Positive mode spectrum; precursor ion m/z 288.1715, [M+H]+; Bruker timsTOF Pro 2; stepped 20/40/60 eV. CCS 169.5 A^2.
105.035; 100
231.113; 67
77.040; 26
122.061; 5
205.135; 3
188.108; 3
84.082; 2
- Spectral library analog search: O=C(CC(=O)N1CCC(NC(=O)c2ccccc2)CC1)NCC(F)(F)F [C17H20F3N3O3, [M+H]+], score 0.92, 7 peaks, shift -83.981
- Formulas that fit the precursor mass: C11H24F3N3S (-0.3 ppm), C9H21N9S (+0.6 ppm), C14H26NO3P (-2.8 ppm), C16H21N3O2 (+2.9 ppm), C13H25N3O2S (-8.8 ppm); 15 CHNOPSFCl formulas within 10 ppm
- Based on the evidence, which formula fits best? C16H21N3O2
- Composition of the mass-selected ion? C16H22N3O2+
- Assign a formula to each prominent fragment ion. 231.113 C13H15N2O2+; 205.135 C12H17N2O+; 122.061 C7H8NO+; 105.035 C7H5O+; 77.040 C6H5+
- what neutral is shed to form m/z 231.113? C3H7N
- Ring/double-bond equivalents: 8
- Give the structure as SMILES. O=C(NC1CCN(C(=O)NC2CC2)CC1)c1ccccc1
